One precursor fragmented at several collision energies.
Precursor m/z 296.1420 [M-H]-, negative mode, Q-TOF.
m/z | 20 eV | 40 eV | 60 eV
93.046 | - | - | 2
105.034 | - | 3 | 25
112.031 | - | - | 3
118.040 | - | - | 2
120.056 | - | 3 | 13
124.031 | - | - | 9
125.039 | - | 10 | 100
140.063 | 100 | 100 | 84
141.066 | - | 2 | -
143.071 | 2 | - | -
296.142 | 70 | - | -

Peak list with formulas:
140.063 C6H7FN3-, 120.056 C6H6N3-, 105.034 C7H5O-
Predicted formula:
C14H20FN3O3
Structure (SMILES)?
C1COCCC1C(CNc1ncnc(CC)c1F)C(=O)O
Identify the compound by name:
3-[(6-ethyl-5-fluoropyrimidin-4-yl)amino]-2-(oxan-4-yl)propanoic acid
